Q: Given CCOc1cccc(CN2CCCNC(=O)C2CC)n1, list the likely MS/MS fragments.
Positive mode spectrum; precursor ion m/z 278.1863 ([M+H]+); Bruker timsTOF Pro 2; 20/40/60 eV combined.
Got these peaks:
80.0502	23	C5H6N+
81.0341	4	C5H5O+
91.0546	2
98.0971	12	C6H12N+
108.0453	27	C6H6NO+
134.0611	2	C8H8NO+
136.0768	30	C8H10NO+
137.0734	16	C7H9N2O+
151.0877	15	C8H11N2O+
153.1031	24	C8H13N2O+
165.1034	49	C9H13N2O+
179.1191	100	C10H15N2O+
193.1344	4	C11H17N2O+
207.1502	25	C12H19N2O+
250.1923	50	C14H24N3O+
278.1870	14	C15H24N3O2+
CCS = 163.7
